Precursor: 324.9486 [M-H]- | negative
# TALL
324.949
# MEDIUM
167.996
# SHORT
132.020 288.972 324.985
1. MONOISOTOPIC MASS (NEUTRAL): 325.9570
2. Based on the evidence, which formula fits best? C11H8BrClN4O
3. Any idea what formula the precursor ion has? C11H7BrClN4O-
4. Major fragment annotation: 167.996 C6H3ClN3O-
5. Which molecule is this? 5-bromo-N'-(6-chloro-2-pyridinyl)nicotinohydrazide
6. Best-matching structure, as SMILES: O=C(NNc1cccc(Cl)n1)c1cncc(Br)c1
7. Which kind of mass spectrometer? Orbitrap ID-X
8. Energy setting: 20% (normalized)
